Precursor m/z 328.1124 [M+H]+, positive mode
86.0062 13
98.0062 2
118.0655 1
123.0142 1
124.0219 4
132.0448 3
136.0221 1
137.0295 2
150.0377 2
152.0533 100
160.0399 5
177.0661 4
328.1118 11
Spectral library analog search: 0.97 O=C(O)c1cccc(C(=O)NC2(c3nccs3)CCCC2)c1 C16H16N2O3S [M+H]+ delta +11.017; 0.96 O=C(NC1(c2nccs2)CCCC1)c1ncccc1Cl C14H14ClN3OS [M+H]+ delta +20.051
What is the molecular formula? C17H17N3O2S
Loss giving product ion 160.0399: C8H12N2S
Groups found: amide, benzene ring, thiazole
Which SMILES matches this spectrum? c1cccc2c(CC(=O)NC3(c4nccs4)CCCC3)noc12
Instrument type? Bruker timsTOF Pro 2
Collision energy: stepped 20/40/60 eV
Collision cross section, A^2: 173.2
